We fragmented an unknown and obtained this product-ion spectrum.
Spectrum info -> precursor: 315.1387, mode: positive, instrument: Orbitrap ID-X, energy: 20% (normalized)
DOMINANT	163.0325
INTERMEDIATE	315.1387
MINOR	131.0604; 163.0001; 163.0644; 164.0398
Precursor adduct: [M+H]+. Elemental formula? C15H18N6S. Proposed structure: c12ccccc1nc(CSc1nnnn1C1CCCCC1)[nH]2.
